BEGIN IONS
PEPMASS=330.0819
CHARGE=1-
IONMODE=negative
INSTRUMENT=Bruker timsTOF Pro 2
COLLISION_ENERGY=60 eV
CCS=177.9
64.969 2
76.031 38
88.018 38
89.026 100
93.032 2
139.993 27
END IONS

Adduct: [M-H]-
Candidate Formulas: C14H18FNO5S (+0.6 ppm), C7H13ClF3N9O (+2.4 ppm), C12H15ClF5N3 (+5.2 ppm), C11H17ClF3N3O3 (-5.7 ppm), C13H19FN3O2PS (-8.4 ppm); 63 CHNOPSFCl formulas within 10 ppm
Formula: C14H18FNO5S
Rdbe: 6
Smiles: CC1COCCC1CNS(=O)(=O)c1ccc(C(=O)O)cc1F
Name: 3-fluoro-4-{[(3-methyloxan-4-yl)methyl]sulfamoyl}benzoic acid
